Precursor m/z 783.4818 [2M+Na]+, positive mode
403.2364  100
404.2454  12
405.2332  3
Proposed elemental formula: C24H32N2O2
Major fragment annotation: 403.2364 C24H32N2NaO2+
MS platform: Bruker timsTOF Pro 2
Which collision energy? 60 eV
Collision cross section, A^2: 280.7
